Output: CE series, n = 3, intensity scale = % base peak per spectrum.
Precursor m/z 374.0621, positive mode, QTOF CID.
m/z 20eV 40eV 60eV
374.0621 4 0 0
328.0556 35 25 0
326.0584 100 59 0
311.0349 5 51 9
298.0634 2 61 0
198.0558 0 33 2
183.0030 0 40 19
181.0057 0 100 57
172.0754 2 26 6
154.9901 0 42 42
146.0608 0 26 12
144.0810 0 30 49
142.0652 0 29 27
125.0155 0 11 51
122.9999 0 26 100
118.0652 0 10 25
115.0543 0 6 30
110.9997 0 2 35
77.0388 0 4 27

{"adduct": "[M+H]+", "fragments": "326.0584 C18H13ClNO3+; 311.0349 C17H10ClNO3+; 298.0634 C17H13ClNO2+; 181.0057 C9H6ClO2+; 146.0608 C9H8NO+; 125.0155 C7H6Cl+; 118.0652 C8H8N+; 77.0388 C6H5+", "formula": "C19H16ClNO3S", "smiles": "c1ccc(NC(=O)c2cc(=O)c3cc(Cl)ccc3o2)c(C)c1CSC"}
